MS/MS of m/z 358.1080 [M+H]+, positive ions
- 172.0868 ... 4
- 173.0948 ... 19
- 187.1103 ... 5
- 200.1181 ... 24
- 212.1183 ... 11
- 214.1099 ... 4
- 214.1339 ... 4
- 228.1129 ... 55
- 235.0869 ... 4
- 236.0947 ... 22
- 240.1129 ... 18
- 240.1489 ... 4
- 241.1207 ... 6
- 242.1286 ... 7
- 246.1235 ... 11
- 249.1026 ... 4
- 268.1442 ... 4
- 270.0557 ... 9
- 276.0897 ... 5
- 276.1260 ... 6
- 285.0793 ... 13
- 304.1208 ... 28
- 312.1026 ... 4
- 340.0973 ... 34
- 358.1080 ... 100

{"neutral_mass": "357.1011", "formula": "C16H21Cl2N3O2", "neutral_losses": "H2O (water) to 340.0973", "class": "Organoheterocyclic compounds / Benzimidazoles", "groups": "carboxylic acid, aniline nitrogen, benzene ring, imidazole", "smiles": "Cn1c(CCCC(=O)O)nc2cc(N(CCCl)CCCl)ccc21", "name": "Bendamustine", "instrument": "Orbitrap ID-X", "collision_energy": "NCE 20/45/60 merged"}
